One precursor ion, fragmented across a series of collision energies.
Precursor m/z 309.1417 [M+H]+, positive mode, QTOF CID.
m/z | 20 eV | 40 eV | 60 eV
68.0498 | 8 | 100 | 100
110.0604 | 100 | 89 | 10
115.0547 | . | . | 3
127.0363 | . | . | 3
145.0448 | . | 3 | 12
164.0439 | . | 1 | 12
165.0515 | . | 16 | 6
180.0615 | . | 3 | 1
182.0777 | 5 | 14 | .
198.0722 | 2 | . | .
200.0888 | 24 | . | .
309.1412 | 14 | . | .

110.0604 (C6H8NO+) dominates at low energy and 68.0498 (C4H6N+) at high energy.
1. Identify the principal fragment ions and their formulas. 200.0888 C10H12F2NO+, 182.0777 C10H10F2N+, 165.0515 C10H7F2+, 164.0439 C10H6F2+, 145.0448 C10H6F+, 110.0604 C6H8NO+, 68.0498 C4H6N+
2. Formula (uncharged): C16H18F2N2O2
3. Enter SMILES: Cc1noc(C)c1CN1CC(O)CC1c1ccc(F)c(F)c1
